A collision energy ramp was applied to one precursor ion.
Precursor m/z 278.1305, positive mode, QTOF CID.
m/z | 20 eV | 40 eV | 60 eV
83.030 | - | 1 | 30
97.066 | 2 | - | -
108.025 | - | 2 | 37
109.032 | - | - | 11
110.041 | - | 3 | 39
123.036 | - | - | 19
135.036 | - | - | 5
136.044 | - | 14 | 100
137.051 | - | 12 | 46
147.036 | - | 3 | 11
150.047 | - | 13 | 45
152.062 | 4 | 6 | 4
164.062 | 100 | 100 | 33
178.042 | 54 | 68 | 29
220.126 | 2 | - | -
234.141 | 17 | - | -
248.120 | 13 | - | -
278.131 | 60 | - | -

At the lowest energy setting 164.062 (C8H7FN3+) is the base peak; at the highest, 136.044 (C7H5FN2+) is.
{"adduct": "[M+H]+", "formula": "C14H16FN3O2", "smiles": "O1CC(C(=O)Nc2nc3ccc(F)cc3[nH]2)(C(C)C)C1", "name": "N-(6-fluoro-1H-1,3-benzodiazol-2-yl)-3-(propan-2-yl)oxetane-3-carboxamide"}
